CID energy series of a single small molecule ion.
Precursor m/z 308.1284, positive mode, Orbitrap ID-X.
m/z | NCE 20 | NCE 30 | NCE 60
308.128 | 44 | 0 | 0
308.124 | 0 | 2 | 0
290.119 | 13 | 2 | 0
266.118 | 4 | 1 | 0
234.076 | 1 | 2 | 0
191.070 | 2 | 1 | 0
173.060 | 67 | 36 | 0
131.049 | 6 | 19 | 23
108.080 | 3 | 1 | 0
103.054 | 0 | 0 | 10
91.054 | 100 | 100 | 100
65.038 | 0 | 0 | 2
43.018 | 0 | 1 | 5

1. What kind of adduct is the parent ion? [M+H]+
2. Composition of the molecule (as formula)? C19H17NO3
3. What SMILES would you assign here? CC(=O)C1=C(O)C(=O)N(Cc2ccccc2)C1c1ccccc1
